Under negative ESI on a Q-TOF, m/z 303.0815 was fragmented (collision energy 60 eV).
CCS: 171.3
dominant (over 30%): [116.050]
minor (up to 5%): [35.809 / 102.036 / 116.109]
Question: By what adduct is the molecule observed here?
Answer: [M-H]-
Question: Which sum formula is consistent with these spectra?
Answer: C15H16N2O3S
Question: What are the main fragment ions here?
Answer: 116.050 C8H6N-, 102.036 C7H4N-
Question: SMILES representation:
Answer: Cc1ccc(CN(C)S(=O)(=O)Cc2ccc(C#N)cc2)o1
